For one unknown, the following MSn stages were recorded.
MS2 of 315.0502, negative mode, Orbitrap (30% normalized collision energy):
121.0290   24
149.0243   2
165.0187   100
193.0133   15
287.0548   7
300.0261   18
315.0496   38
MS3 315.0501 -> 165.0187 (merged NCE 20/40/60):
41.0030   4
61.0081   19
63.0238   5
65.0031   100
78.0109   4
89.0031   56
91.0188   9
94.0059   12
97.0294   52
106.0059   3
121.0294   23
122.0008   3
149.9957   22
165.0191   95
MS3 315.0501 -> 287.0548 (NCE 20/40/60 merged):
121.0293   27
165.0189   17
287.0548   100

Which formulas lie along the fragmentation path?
C16H11O7- -(C8H6O3)-> C8H5O4-
C16H11O7- -(CO)-> C15H11O6-
Q: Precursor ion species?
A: [M-H]-
Q: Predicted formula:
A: C16H12O7
Q: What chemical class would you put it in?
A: Phenylpropanoids and polyketides > Flavonoids > Flavones
Q: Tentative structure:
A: COc1cc(O)c2c(=O)c(O)c(-c3ccc(O)c(O)c3)oc2c1
Q: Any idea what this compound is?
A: Rhamnetin
Q: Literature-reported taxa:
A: Vellozia streptophylla, Chromolaena odorata, among others
